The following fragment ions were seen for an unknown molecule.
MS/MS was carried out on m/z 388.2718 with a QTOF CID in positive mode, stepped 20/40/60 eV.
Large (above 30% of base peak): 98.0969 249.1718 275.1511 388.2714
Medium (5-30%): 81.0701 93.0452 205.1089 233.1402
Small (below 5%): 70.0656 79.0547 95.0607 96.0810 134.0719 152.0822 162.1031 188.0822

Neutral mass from [M+H]+: 388.2718 - 1.0073 = 387.2645 Da.
Taking C21H33N5O2 from the 20 candidates at 10 ppm (+2.8 ppm error, RDBE 8).
Fragment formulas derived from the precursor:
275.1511 C14H19N4O2+, loss of C7H15N
249.1718 C13H21N4O+, loss of C8H13NO
205.1089 C10H13N4O+, loss of C11H21NO
98.0969 C6H12N+, loss of C15H22N4O2
93.0452 C5H5N2+, loss of C16H29N3O2
Structural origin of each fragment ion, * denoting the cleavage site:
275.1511 *C(=O)N1CCCC(N(Cc2cncnc2)C(C)=O)CC1
249.1718 *N1CCCC(N(Cc2cncnc2)C(C)=O)CC1
93.0452 *Cc1cncnc1
The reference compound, CC(=O)N(Cc1cncnc1)C1CCCN(C(=O)NC2CCC(C)CC2)CC1, has the formula C21H33N5O2.
